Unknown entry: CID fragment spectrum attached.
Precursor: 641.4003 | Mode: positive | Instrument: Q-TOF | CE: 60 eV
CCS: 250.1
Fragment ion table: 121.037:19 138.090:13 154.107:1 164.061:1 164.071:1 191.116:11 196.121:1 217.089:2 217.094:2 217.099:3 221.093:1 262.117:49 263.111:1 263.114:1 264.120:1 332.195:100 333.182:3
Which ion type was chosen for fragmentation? [2M+Na]+
Give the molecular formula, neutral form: C16H27N3O3
Enter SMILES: C(C)C(CC)c1cc(CNC(=O)NC2CCCCC2O)on1
Compound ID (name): 1-(2-hydroxycyclohexyl)-3-{[3-(pentan-3-yl)-1,2-oxazol-5-yl]methyl}urea
